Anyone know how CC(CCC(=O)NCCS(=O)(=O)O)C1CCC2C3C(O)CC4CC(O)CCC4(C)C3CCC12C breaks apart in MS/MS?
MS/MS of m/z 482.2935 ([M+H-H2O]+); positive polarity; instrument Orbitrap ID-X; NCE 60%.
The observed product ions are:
strong (>30%): 81.0694 [C6H9+] 93.0694 [C7H9+] 95.0851 [C7H11+] 105.0694 [C8H9+] 107.0850 [C8H11+] 126.0215 [C2H8NO3S+] 133.1007 [C10H13+]
medium (5-30%): 55.0539 [C4H7+] 67.0539 [C5H7+] 91.0538 [C7H7+] 109.1006 [C8H13+] 119.0851 [C9H11+] 121.1008 [C9H13+] 135.1163 [C10H15+] 145.1008 [C11H13+] 147.1163 [C11H15+]
